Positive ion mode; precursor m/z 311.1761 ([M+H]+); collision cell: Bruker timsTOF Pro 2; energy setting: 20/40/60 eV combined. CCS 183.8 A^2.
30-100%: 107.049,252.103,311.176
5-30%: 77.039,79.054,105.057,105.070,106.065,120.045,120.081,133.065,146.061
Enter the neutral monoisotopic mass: 310.1681. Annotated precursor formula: C19H23N2O2+. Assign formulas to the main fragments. 252.103 C16H14NO2+, 146.061 C9H8NO+, 107.049 C7H7O+, 105.057 C7H7N+, 77.039 C6H5+. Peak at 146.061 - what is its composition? C9H8NO+. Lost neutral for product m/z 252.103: C3H9N. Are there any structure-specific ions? 77.039 = phenyl. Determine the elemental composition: C19H22N2O2. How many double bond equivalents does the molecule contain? 10. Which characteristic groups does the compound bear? amide; aniline nitrogen; benzene ring. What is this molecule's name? 4-{[(2,3-dihydro-1-benzofuran-2-yl)methyl]amino}-N-(propan-2-yl)benzamide. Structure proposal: CC(C)NC(=O)c1ccc(NCC2Cc3ccccc3O2)cc1.
